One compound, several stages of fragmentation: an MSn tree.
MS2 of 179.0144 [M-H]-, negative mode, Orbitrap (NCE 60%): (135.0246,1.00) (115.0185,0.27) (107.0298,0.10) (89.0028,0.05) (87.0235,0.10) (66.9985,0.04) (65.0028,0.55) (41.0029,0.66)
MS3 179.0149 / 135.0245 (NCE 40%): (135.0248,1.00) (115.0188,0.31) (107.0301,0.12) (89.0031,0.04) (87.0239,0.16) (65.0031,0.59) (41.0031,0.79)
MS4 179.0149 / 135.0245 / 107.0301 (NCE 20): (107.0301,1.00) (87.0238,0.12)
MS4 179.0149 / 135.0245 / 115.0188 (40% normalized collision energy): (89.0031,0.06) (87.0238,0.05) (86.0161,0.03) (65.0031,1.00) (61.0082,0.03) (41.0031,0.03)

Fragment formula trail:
C9H4FO3-, minus CO2 gives C8H4FO-, minus CO gives C7H4F-
C9H4FO3-, minus CO2 gives C8H4FO-, minus FH gives C8H3O-
Predicted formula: C9H5FO3
Report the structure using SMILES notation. O=C(O)c1coc2cc(F)ccc12
